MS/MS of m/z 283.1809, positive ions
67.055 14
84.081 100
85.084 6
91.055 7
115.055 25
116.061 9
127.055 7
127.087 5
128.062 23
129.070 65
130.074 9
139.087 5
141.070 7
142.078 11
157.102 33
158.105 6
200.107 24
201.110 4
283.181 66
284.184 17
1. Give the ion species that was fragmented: [M+H-H2O]+
2. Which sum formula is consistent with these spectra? C18H24N2O2
3. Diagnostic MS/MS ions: 91.055 = benzyl/tropylium
4. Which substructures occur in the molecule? alcohol; urea; benzene ring
5. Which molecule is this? 1-(2-cyclopropyl-2-hydroxyethyl)-3-({2',3'-dihydrospiro[cyclopropane-1,1'-inden]-3-yl}methyl)urea
6. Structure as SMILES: O=C(NCC(O)C1CC1)NCC1CC12CCc1ccccc12
7. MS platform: Bruker timsTOF Pro 2
8. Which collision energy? stepped 20/40/60 eV
9. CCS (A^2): 164.7
